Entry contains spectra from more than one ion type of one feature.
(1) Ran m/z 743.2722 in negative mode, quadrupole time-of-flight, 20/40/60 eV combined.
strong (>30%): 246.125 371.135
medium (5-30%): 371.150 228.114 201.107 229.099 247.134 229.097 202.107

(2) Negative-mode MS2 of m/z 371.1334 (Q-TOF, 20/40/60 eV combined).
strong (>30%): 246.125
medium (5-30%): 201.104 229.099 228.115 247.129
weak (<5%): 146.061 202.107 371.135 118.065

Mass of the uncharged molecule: 372.1397 from 743.2722 as [2M-H]-; 372.1407 from 371.1334 as [M-H]-.
- Empirical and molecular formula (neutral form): C16H19F3N4O3
- What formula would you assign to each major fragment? from the [2M-H]- precursor, 246.125 C13H16N3O2-; 228.114 C13H14N3O-
- Proposed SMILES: C(=O)(NCC(F)(F)F)NC(=O)CNc1cc(C(=O)NC2CC2)ccc1C
